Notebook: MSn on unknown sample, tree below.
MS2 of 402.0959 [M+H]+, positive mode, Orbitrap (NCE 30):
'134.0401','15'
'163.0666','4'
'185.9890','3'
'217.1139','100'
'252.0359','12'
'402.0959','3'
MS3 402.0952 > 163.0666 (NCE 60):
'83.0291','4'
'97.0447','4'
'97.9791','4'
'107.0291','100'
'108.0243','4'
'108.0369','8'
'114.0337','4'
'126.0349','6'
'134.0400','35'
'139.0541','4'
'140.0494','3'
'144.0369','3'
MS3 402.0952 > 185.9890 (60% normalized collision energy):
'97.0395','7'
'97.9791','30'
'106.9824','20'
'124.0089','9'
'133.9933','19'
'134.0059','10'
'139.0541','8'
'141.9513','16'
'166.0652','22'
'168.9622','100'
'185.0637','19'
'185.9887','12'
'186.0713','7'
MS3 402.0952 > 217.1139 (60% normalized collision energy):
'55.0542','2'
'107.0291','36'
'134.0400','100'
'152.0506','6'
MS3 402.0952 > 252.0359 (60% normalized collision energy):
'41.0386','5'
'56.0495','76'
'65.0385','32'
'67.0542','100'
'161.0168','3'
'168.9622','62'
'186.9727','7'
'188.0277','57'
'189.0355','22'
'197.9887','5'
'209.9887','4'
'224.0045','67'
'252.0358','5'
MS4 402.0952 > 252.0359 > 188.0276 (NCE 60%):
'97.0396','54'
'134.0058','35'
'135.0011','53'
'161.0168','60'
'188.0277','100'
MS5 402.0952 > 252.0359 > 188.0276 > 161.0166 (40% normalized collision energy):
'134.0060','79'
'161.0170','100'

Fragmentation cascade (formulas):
C19H18ClFN5S+ -(C10H10ClN3S)-> C9H8FN2+
C19H18ClFN5S+ -(C13H13FN2)-> C6H5ClN3S+
C19H18ClFN5S+ -(C6H4ClN3S)-> C13H14FN2+
C19H18ClFN5S+ -(C8H7FN2)-> C11H11ClN3S+ -(C2H5Cl)-> C9H6N3S+ -(CHN)-> C8H5N2S+
FORMULA: C19H17ClFN5S
CLASS: Organoheterocyclic compounds > Piperidines > Benzylpiperidines
SMILES: N#Cc1cc(CN2CCC(Nc3ncnc4sc(Cl)cc34)CC2)ccc1F
